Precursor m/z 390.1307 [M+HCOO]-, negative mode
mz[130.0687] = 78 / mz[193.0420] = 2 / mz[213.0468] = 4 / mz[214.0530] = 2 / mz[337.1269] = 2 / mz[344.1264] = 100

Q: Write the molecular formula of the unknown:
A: C15H21F2N3O2S
Q: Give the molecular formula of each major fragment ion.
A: 344.1264 C15H20F2N3O2S-, 130.0687 C6H12NS-
Q: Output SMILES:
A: C(Oc1ncccc1CNC(=O)N1CCSC(C)CC1)C(F)F
Q: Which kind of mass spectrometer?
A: Bruker timsTOF Pro 2
Q: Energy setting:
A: 20 eV
Q: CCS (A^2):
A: 185.9
